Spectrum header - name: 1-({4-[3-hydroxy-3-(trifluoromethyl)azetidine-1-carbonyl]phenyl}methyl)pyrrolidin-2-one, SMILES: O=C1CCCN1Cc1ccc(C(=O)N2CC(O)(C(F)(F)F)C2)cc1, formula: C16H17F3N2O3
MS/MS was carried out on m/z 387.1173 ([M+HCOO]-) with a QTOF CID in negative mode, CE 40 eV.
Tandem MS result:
[84.045, 29] <C4H6NO->; [111.006, 2]; [158.061, 8] <C10H8NO->; [174.092, 10] <C11H12NO->; [216.103, 100] <C13H14NO2->; [229.100, 2]; [243.114, 44] <C14H15N2O2->; [244.098, 6] <C14H14NO3->; [271.108, 33] <C15H15N2O3->
